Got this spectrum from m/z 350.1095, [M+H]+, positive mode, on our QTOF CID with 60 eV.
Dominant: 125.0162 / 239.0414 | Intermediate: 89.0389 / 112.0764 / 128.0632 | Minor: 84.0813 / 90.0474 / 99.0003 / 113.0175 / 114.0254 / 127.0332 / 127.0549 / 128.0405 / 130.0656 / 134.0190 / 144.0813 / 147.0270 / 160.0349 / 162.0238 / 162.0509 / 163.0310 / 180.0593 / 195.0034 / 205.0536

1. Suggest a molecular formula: C17H20ClN3OS
2. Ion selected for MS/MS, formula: C17H21ClN3OS+
3. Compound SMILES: Cc1nc(NC(=O)C2CCC(N)C2)sc1Cc1cccc(Cl)c1
